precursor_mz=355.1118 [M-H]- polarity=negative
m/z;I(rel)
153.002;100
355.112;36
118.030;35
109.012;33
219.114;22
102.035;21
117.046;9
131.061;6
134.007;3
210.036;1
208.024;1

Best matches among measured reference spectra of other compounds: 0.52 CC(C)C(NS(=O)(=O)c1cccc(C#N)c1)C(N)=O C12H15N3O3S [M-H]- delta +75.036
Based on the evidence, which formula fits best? C19H20N2O3S
Q: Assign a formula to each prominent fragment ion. 118.030 C7H4NO-; 109.012 C6H5S-; 102.035 C7H4N-
Unsaturation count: 11
Structure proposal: COCC(C)(O)CNC(=O)c1ccccc1Sc1ccccc1C#N
Instrument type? Bruker timsTOF Pro 2
Energy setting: stepped 20/40/60 eV
Collision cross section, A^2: 190.4
